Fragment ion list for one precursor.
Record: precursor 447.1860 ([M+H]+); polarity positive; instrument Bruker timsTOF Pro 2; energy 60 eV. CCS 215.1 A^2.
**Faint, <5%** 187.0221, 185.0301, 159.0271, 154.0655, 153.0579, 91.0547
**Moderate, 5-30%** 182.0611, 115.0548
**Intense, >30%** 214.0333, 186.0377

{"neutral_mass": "446.1776", "precursor_ion": "C25H27N4O2S+", "fragments": "214.0333 C12H8NOS+; 186.0377 C11H8NS+", "formula": "C25H26N4O2S", "rdbe": "15", "groups": "amide; tertiary amine; benzene ring; pyridine; piperazine", "smiles": "C(=O)(c1cccnc1Sc1ccccc1)N1CCN(CC(=O)NCc2ccccc2)CC1"}
